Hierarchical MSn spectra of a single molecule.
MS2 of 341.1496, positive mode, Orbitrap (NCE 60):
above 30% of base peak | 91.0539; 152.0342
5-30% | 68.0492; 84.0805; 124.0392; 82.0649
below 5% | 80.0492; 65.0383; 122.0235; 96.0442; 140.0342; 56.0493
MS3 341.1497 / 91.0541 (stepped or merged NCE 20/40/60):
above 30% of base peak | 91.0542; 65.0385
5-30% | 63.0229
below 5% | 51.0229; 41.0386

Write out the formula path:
C19H21N2O4+, minus C12H14N2O4 gives C7H7+
Identify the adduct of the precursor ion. [M+H]+
Elemental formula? C19H20N2O4
2D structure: O=C(O)c1cncc(C(=O)N2CCC(COCc3ccccc3)C2)c1
